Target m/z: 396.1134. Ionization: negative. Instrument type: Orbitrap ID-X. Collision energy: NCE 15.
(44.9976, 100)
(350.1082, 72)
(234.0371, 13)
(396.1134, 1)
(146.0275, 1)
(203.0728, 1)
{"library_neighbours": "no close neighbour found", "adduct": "[M+HCOO]-", "formula": "C15H18FN5O2S", "precursor_ion": "C16H19FN5O4S-", "smiles": "COCCNC(=O)CSc1nnc2n1CCN2c1ccc(F)cc1"}
